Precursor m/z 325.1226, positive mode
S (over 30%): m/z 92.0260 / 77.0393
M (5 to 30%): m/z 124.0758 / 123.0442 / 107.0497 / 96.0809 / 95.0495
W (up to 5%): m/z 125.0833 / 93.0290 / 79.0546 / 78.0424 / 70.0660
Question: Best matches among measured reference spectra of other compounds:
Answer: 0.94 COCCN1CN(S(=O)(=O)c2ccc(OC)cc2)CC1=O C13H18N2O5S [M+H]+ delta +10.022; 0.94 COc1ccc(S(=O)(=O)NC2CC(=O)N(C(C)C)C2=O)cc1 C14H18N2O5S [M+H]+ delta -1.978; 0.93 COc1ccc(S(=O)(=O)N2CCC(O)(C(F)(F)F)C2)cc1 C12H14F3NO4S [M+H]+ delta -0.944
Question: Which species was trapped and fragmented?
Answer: [M+H]+
Question: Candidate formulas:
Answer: C15H20N2O4S (+2.9 ppm), C14H22ClFO5 (+4.1 ppm), C8H20F3N4O4P (-6.5 ppm); 61 CHNOPSFCl formulas within 10 ppm
Question: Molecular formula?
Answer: C15H20N2O4S
Question: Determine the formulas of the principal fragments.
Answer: 124.0758 C7H10NO+; 107.0497 C7H7O+; 95.0495 C6H7O+; 92.0260 C6H4O+; 77.0393 C6H5+
Question: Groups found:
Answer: lactam; methoxy; sulfonamide; benzene ring
Question: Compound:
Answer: 4-methoxy-N-methyl-N-[2-oxo-1-(prop-2-en-1-yl)pyrrolidin-3-yl]benzene-1-sulfonamide
Question: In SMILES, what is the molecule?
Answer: C=CCN1CCC(N(C)S(=O)(=O)c2ccc(OC)cc2)C1=O
Question: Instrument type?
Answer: Bruker timsTOF Pro 2
Question: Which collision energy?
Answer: 60 eV
